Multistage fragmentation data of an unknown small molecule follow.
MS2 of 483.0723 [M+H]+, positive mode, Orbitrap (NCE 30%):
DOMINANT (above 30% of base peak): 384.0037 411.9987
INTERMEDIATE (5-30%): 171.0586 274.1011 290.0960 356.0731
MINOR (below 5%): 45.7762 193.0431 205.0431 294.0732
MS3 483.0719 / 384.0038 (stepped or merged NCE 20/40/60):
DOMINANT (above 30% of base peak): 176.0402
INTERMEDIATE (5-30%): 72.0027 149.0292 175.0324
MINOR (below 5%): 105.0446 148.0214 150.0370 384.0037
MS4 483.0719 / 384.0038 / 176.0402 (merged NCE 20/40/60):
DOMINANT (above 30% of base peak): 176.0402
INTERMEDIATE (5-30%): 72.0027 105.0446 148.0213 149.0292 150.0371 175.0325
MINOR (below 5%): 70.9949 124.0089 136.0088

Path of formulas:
C20H21ClFN4O3S2+, minus C5H9NO gives C15H12ClFN3O2S2+, minus C6H4ClFNO2S gives C9H8N2S+
Formula: C20H20ClFN4O3S2
Translate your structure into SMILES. c1c(S(=O)(=O)Nc2cc(F)ccc2Cl)cn(CC(=O)N2CCCC2)c1-c1nc(C)cs1
